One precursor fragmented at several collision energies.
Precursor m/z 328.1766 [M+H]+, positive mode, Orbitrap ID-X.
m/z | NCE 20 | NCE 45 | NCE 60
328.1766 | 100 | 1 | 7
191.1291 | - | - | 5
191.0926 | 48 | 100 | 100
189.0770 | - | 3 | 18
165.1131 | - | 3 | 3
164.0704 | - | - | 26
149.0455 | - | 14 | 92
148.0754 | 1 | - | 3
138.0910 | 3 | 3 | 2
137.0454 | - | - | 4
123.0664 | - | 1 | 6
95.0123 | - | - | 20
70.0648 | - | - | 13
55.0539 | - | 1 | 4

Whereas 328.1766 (C17H22N5O2+) is the most intense fragment under gentle conditions, 191.0926 (C9H11N4O+) prevails under harsh ones.
Major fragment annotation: 191.0926 C9H11N4O+; 189.0770 C9H9N4O+; 164.0704 C9H10NO2+; 149.0455 C6H5N4O+; 70.0648 C4H8N+
Which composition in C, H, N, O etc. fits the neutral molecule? C17H21N5O2
Proposed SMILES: COc1ccc(C)cc1NC(=O)Nc1cnc(N2CCCC2)nc1
